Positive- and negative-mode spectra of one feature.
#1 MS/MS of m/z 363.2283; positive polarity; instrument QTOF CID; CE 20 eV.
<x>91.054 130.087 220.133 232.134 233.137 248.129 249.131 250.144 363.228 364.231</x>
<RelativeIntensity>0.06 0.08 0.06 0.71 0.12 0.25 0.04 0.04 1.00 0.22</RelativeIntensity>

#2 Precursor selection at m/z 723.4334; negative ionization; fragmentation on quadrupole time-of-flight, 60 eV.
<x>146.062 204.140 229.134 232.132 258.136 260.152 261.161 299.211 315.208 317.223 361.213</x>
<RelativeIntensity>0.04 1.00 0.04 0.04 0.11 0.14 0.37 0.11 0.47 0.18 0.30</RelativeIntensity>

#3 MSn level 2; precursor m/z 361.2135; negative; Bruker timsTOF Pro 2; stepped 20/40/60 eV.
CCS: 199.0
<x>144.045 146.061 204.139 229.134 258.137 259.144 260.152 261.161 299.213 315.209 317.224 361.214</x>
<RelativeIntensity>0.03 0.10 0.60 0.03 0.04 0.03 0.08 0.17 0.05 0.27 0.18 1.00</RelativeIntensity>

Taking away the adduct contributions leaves 362.2210 from 363.2283 as [M+H]+; 362.2203 from 723.4334 as [2M-H]-; 362.2208 from 361.2135 as [M-H]-.
FORMULA: C20H30N2O4
FRAGMENTS: from the [M+H]+ precursor, 248.129 C14H18NO3+; 232.134 C14H18NO2+; 220.133 C13H18NO2+; 130.087 C6H12NO2+; 91.054 C7H7+
NAME: 2-[N-(butan-2-yl)-1-{4-[(2,6-dimethylmorpholin-4-yl)methyl]phenyl}formamido]acetic acid
SMILES: CCC(C)N(CC(=O)O)C(=O)c1ccc(CN2CC(C)OC(C)C2)cc1
